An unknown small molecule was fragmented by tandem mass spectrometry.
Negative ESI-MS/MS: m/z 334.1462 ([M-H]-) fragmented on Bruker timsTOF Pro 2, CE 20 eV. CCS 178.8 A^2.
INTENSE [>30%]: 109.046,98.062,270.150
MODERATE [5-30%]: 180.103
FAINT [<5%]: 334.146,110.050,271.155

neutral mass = 335.1533
fragments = 270.150 C17H20NO2-, 109.046 C7H6F-, 98.062 C5H8NO-
formula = C18H22FNO4
groups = carboxylic acid, amide, alcohol, benzene ring, piperidine, aryl fluoride
smiles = O=C(O)C1(C(=O)N2CCC(O)(Cc3ccccc3F)CC2)CCC1
